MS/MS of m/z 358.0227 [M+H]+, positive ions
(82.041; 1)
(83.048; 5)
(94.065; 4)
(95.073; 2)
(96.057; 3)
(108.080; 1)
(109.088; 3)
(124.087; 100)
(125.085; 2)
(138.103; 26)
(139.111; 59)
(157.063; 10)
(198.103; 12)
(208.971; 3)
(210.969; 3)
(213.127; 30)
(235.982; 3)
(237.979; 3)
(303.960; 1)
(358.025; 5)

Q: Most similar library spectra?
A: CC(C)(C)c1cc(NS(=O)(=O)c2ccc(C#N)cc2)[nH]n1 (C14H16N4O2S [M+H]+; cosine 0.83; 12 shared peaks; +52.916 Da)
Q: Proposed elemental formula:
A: C13H16BrN3O2S
Q: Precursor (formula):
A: C13H17BrN3O2S+
Q: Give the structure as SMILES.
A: CC(C)(C)c1cc(NS(=O)(=O)c2ccc(Br)cc2)[nH]n1
Q: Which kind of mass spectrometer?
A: Bruker timsTOF Pro 2
Q: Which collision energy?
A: 40 eV
Q: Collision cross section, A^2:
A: 178.5
